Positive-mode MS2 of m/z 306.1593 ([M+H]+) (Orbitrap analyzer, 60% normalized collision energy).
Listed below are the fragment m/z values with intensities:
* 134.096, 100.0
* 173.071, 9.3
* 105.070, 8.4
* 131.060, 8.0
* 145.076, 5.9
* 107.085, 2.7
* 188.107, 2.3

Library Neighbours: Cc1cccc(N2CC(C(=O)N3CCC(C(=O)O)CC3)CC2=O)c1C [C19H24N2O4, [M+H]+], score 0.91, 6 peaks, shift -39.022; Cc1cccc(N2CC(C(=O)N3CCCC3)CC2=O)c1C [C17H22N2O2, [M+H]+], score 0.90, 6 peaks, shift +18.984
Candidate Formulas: C14H19F4N3 (+1.7 ppm), C11H20F5N3O (-2.1 ppm), C12H16FN9 (+2.5 ppm), C19H19N3O (-2.6 ppm), C8H21F2N5O5 (+3.1 ppm); 10 CHNOPSFCl formulas within 5 ppm
Formula: C19H19N3O
Fragments: 173.071 C10H9N2O+, 134.096 C9H12N+, 105.070 C8H9+
Name: 4-(1H-benzimidazol-2-yl)-1-(2,3-dimethylphenyl)pyrrolidin-2-one
Smiles: Cc1cccc(N2CC(c3nc4ccccc4[nH]3)CC2=O)c1C
